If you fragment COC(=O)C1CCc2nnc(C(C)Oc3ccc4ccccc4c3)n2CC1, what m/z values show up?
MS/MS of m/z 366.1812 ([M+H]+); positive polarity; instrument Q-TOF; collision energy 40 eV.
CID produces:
strong (>30%): 136.088 [C7H10N3+] 137.095 162.104 [C9H12N3+] 164.119 [C9H14N3+] 222.125 [C11H16N3O2+] 223.132
medium (5-30%): 122.072 [C6H8N3+] 190.098 [C10H12N3O+]
weak (<5%): 150.103 [C8H12N3+] 208.109 [C10H14N3O2+]
